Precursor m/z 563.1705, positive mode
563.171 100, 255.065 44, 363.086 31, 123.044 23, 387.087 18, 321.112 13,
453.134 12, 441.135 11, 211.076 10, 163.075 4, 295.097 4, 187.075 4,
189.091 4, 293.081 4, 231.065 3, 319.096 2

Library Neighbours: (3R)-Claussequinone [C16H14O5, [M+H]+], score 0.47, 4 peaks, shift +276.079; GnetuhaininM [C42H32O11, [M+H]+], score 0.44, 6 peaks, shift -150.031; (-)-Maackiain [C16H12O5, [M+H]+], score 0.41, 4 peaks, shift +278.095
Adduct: [M+H]+
Formula: C34H26O8
Fragments: 363.086 C21H15O6+, 255.065 C15H11O4+, 123.044 C7H7O2+
Groups: phenol; benzene ring; furan
Smiles: CC1=CC2c3c(O)cc(-c4cc5ccc(O)cc5o4)cc3OC3(c4ccc(O)cc4O)Oc4cc(O)ccc4C(C1)C23
Name: Albanol A
Main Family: Moraceae
Instrument: Orbitrap ID-X
Collision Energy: 20% (normalized)
